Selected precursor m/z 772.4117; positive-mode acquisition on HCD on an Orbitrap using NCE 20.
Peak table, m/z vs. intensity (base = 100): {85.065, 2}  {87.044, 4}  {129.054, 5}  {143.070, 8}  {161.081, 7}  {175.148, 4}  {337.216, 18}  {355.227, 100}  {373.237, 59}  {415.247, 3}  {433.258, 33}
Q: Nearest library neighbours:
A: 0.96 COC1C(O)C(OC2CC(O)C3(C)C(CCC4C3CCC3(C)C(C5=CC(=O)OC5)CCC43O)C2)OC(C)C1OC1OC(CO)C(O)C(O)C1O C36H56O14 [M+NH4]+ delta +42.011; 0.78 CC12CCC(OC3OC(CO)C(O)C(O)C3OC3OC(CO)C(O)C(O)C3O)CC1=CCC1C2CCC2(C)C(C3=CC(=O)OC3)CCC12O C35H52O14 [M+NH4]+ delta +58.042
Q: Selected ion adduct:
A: [M+NH4]+
Q: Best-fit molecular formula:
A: C38H58O15
Q: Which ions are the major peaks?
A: 433.258 C25H37O6+; 373.237 C23H33O4+; 355.227 C23H31O3+; 337.216 C23H29O2+; 161.081 C7H13O4+; 143.070 C7H11O3+; 129.054 C6H9O3+; 87.044 C4H7O2+
Q: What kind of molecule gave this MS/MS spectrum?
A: Steroids and steroid derivatives / Steroid lactones
Q: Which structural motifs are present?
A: ester; lactone; alcohol; methoxy; steroid-type tetracycle
Q: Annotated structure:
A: C1(O)C(OC2C(CO)OC(OC3CC4CCC5C(CCC6(C)C(C7=CC(=O)OC7)CCC56O)C4(C)C(OC(C)=O)C3)C(O)C2O)OC(C)C(O)C1OC
